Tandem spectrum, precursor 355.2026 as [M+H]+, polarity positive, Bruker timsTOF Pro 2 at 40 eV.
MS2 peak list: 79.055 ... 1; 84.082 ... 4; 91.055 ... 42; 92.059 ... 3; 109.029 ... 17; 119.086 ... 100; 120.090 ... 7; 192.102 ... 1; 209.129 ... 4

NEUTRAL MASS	354.1943
PRECURSOR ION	C21H27N2O3+
FRAGMENTS	209.129 C11H17N2O2+, 119.086 C9H11+, 109.029 C6H5O2+, 84.082 C5H10N+
DIAGNOSTIC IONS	84.082 = tetrahydropyridinium (piperidine type)
FORMULA	C21H26N2O3
RDBE	10
GROUPS	amide, benzene ring, piperidine, furan
NAME	2-methyl-N-[1-(2-methyl-2-phenylpropanoyl)piperidin-4-yl]furan-3-carboxamide
SMILES	Cc1occc1C(=O)NC1CCN(C(=O)C(C)(C)c2ccccc2)CC1
